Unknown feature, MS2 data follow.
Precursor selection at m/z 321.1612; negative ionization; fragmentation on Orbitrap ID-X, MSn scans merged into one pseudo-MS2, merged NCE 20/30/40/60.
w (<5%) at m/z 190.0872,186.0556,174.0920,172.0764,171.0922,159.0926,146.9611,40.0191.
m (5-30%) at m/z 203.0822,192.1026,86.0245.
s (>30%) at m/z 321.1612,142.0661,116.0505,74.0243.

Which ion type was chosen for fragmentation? [M-H]-
Monoisotopic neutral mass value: 322.1681
What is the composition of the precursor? C20H21N2O2-
Top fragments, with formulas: 142.0661 C10H8N-, 116.0505 C8H6N-, 74.0243 C2H4NO2-
Determine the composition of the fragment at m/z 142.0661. C10H8N-
Assign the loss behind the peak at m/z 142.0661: C10H13NO2
What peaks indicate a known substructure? 74.0243 = glycinate
Molecular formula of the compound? C20H22N2O2
Rings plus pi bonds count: 11
Groups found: carboxylic acid; secondary amine; benzene ring; indole
Compound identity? N-(2-phenylpropyl)tryptophan
2D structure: CC(CNC(Cc1c[nH]c2ccccc12)C(=O)O)c1ccccc1
